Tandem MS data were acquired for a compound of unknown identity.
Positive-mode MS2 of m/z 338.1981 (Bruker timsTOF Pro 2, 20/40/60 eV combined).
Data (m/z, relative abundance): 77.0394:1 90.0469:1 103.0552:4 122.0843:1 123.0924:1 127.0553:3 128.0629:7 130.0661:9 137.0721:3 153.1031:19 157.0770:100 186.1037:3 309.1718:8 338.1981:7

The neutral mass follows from [M+H]+ as 338.1981 - 1.0073 = 337.1908 Da.
Accurate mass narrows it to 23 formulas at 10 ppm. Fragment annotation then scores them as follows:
C19H23N5O +1.7 ppm, 100%
C16H24FN5O2 -1.7 ppm, 95%
C17H28N3O2P -3.2 ppm, 95%
C18H28ClN3O -3.8 ppm, 29%
C16H27N5OS -8.3 ppm, 95%
The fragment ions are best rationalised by C19H23N5O (delta +1.7 ppm, RDBE 11).
Taking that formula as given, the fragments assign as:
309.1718 C18H21N4O+, loss of CH3N
186.1037 C11H12N3+, loss of C8H12N2O
157.0770 C10H9N2+, loss of C9H15N3O
153.1031 C8H13N2O+, loss of C11H11N3
130.0661 C9H8N+, loss of C10H16N4O
128.0629 C10H8+, loss of C9H16N5O
103.0552 C8H7+, loss of C11H17N5O
These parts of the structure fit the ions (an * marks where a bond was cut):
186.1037 *CNCc1ccc(-n2cccn2)cc1
157.0770 *Cc1ccc(-n2cccn2)cc1
153.1031 *C1CCOC1c1ccnn1C
It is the C19H23N5O compound drawn as Cn1nccc1C1OCCC1CNCc1ccc(-n2cccn2)cc1.
